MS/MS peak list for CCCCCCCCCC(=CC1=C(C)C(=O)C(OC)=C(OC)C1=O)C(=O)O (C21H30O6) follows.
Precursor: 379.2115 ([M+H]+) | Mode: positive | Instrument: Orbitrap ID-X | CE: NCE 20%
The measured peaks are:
Peak m/z,I(rel) (%),annotation
303.1967,100.0,C19H27O3+
249.0762,45.3,C13H13O5+
197.0812,31.8,C10H13O4+
191.0705,30.6,C11H11O3+
181.0863,38.4,C10H13O3+
